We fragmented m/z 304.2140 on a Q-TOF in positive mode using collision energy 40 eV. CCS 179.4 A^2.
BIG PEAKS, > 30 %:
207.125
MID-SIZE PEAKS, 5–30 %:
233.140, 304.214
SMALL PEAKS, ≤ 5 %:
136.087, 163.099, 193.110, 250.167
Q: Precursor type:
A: [M+H]+
Q: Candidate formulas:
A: C13H26FN5O2 (-1.1 ppm), C16H25N5O (+2.7 ppm), C15H30ClN3O (-3.4 ppm); 8 CHNOPSFCl formulas within 10 ppm
Q: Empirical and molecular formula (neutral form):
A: C16H25N5O
Q: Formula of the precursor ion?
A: C16H26N5O+
Q: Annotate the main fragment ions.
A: 233.140 C12H17N4O+, 207.125 C10H15N4O+, 163.099 C8H11N4+
Q: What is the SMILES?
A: c1nc(N2CCOCC2)cc(N2CCN(CC3CC3)CC2)n1
